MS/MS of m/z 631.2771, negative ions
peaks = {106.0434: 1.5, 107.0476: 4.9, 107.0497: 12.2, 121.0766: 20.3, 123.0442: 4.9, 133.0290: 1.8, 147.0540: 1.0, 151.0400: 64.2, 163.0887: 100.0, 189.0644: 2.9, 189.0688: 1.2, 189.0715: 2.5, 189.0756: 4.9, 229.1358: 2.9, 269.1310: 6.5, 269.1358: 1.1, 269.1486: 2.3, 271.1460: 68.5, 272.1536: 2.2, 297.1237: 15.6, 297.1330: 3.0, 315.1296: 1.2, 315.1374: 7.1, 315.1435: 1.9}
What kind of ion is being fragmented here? [2M-H]-
Neutral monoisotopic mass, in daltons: 316.1423
Formula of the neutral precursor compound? C17H20N2O4
Which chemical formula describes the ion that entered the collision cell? C34H39N4O8-
Can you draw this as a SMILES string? CC(=O)Nc1cc(NC(=O)C2CC=CCC2C(=O)O)ccc1C
What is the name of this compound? 6-[(3-acetamido-4-methylphenyl)carbamoyl]cyclohex-3-ene-1-carboxylic acid
Which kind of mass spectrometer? Bruker timsTOF Pro 2
Which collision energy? 60 eV
Collision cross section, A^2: 234.2
